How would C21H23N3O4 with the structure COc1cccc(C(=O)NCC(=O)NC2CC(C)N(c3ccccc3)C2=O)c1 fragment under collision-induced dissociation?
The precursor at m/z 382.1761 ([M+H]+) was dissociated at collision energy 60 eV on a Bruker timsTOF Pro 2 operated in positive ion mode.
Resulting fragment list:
                MZ  RelativeIntensity         Annotation
========================================================
           120.082                999            C8H10N+
           135.045                996            C8H7O2+
           107.050                549             C7H7O+
            77.040                292              C6H5+
            92.027                176
           118.066                 50             C8H8N+
Collision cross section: 196.6
